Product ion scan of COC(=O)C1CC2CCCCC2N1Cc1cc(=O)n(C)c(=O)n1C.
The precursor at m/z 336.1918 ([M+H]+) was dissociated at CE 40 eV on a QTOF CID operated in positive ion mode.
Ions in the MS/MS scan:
strong (>30%): 123.056 168.139 180.078 196.134 276.171
medium (5-30%): 81.071 95.062 125.072 136.113 141.067 182.118 196.108
Collision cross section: 176.2
